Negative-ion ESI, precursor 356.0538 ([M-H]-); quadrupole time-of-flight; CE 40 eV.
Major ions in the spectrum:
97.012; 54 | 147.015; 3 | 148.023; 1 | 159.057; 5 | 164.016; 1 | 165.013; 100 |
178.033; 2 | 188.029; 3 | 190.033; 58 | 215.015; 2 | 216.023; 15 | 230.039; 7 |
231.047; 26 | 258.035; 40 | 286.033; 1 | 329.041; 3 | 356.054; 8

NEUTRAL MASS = 357.0606
PRECURSOR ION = C17H14N3O2S2-
FORMULA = C17H15N3O2S2
GROUPS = amide; benzene ring; thiophene; thiazole
SMILES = c1(-c2ccc(NC(C)=O)cc2)csc(NC(=O)c2ccc(C)s2)n1
